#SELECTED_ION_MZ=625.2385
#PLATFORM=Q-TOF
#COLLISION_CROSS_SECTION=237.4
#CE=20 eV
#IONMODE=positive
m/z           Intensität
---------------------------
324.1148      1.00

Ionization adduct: [2M+Na]+
Neutral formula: C16H19N3OS
Molecular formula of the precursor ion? C32H38N6NaO2S2+
Annotate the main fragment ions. 324.1148 C16H19N3NaOS+
